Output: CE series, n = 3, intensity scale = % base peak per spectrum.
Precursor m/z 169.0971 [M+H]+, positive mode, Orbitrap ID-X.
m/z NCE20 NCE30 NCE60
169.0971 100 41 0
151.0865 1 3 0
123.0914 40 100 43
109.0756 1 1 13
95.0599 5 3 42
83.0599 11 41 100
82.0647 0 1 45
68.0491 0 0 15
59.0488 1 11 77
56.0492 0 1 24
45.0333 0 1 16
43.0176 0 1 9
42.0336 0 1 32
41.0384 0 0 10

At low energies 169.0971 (C8H13N2O2+) dominates the spectrum; 83.0599 (C4H7N2+) does so at high energies.
fragments: 123.0914 C7H11N2+, 109.0756 C6H9N2+, 95.0599 C5H7N2+, 83.0599 C4H7N2+, 59.0488 C3H7O+, 45.0333 C2H5O+, 41.0384 C3H5+
formula: C8H12N2O2
smiles: c1c(C(C)(C)C(=O)O)cnn1C
name: 2-methyl-2-(1-methyl-1H-pyrazol-4-yl)propanoic acid
